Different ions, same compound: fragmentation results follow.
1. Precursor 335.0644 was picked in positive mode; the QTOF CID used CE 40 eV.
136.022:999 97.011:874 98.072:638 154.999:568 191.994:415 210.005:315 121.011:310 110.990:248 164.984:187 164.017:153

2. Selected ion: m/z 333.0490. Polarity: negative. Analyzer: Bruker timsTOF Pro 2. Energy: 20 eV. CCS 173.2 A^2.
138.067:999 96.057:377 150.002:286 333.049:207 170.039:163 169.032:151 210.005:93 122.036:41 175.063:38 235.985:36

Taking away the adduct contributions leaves 334.0571 from 335.0644 as [M+H]+; 334.0563 from 333.0490 as [M-H]-.
FORMULA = C14H14N4O2S2
FRAGMENTS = from the [M+H]+ precursor, 210.005 C9H8NOS2+, 191.994 C9H6NS2+, 136.022 C7H6NS+, 110.990 C5H3OS+, 98.072 C4H8N3+
SMILES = Cc1cc(NC(=O)CSCc2cc(-c3cccs3)on2)[nH]n1
NAME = N-(3-methyl-1H-pyrazol-5-yl)-2-({[5-(thiophen-2-yl)-1,2-oxazol-3-yl]methyl}sulfanyl)acetamide
